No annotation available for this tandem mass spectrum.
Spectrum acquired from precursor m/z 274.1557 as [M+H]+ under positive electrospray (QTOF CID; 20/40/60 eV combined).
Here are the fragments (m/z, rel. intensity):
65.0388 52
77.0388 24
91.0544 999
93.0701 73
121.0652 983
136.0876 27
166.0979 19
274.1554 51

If [M+H]+ is correct, the neutral compound is 274.1557 - 1.0073 = 273.1484 Da.
Candidates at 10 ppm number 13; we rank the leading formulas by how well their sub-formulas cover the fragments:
C8H19N9S 0.0 ppm, 100%
C12H20FN3O3 -1.6 ppm, 100%
C15H19N3O2 +2.6 ppm, 100%
C13H24NO3P -3.5 ppm, 100%
C10H20ClN7 +5.7 ppm, 100%
C15H19N3O2 or C8H19N9S? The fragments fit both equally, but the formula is C15H19N3O2 (+2.6 ppm, RDBE 8).
Fragment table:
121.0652 C8H9O+, loss of C7H11N3O
93.0701 C7H9+, loss of C8H11N3O2
91.0544 C7H7+, loss of C8H13N3O2; benzyl/tropylium
65.0388 C5H5+, loss of C10H15N3O2
Everything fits C(c1ccccc1OC)N(CCO)c1nccc(C)n1, a C15H19N3O2 molecule.
